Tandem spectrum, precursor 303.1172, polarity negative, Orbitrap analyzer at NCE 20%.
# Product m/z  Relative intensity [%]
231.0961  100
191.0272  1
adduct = [M-H]-
neutral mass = 304.1245
candidate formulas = C16H20N2O2S (-0.2 ppm), C12H23ClF2O4 (-2.7 ppm), C9H23ClFN4O2P (+4.5 ppm); 23 CHNOPSFCl formulas within 5 ppm
formula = C16H20N2O2S
groups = carboxylic acid, thioether, benzene ring, imidazole
smiles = O=C(O)CCSc1nc2ccccc2n1C1CCCCC1
